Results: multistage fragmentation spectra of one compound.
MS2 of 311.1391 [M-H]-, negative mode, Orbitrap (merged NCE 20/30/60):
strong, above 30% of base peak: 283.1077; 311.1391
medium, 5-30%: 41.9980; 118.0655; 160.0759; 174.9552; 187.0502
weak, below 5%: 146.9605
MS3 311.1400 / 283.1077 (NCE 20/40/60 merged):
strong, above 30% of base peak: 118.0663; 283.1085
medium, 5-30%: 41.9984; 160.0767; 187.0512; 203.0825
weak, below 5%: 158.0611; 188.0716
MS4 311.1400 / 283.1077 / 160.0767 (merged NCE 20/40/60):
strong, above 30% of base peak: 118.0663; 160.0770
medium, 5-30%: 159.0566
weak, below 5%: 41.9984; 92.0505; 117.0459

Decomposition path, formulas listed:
C18H19N2O3-, minus C2H4 gives C16H15N2O3-, minus C6H5NO2 gives C10H10NO-
Question: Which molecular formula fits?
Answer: C18H20N2O3
Question: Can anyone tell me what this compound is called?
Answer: 1-(4-ACETAMIDOPHENYL)-N-[(FURAN-2-YL)METHYL]CYCLOBUTANE-1-CARBOXAMIDE
Question: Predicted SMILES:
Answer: CC(=O)Nc1ccc(C2(C(=O)NCc3ccco3)CCC2)cc1
